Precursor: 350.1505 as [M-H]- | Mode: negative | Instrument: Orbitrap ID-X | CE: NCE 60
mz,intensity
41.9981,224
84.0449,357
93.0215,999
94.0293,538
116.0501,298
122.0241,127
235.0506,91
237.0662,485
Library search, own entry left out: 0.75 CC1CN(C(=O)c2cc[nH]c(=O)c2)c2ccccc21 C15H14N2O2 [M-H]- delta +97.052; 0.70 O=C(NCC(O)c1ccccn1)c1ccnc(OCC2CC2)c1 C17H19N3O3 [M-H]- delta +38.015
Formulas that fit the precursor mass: C17H25ClF3NO (+0.3 ppm), C12H25N5O5S (+0.4 ppm), C20H21N3O3 (-1.5 ppm), C13H26F4NO3P (-2.5 ppm), C20H24ClF2N (+3.5 ppm); 27 CHNOPSFCl formulas within 5 ppm
Which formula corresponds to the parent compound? C20H21N3O3
PRECURSOR_FORMULA: C20H20N3O3-
Anyone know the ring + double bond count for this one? 12
Proposed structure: c1cccc2c1N(C(=O)c1cc[nH]c(=O)c1)CC2CCN1CCCC1=O
